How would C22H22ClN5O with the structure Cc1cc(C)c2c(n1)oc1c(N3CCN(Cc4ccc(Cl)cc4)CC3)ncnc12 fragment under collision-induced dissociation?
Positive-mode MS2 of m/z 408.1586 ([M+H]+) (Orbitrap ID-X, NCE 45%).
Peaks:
TALL, 30-100%	125.0153 [C7H6Cl+],241.1086 [C13H13N4O+]
MEDIUM, 5-30%	215.0931 [C11H11N4O+]
SHORT, 0-5%	267.1243 [C15H15N4O+],282.1353 [C15H16N5O+]
